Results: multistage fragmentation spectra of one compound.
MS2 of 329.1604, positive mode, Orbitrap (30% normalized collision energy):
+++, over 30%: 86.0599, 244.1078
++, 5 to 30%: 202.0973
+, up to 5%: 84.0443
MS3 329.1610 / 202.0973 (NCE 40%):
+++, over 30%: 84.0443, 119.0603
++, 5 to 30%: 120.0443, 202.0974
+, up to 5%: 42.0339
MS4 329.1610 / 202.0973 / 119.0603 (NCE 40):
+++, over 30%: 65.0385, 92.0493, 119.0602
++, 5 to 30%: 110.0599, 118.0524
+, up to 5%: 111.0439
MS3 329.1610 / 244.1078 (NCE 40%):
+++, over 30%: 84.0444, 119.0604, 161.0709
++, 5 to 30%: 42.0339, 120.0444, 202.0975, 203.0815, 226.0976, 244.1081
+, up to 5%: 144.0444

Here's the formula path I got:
C17H21N4O3+, minus C6H9NO2 gives C11H12N3O+
C17H21N4O3+, minus C4H7NO gives C13H14N3O2+
Q: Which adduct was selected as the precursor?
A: [M+H]+
Q: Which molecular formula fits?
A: C17H20N4O3
Q: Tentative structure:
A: Cc1cc(=O)nc(-c2ccc(NC(=O)CC3COCCN3)cc2)[nH]1
Q: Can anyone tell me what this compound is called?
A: N-[4-(4-methyl-6-oxo-1,6-dihydropyrimidin-2-yl)phenyl]-2-(morpholin-3-yl)acetamide
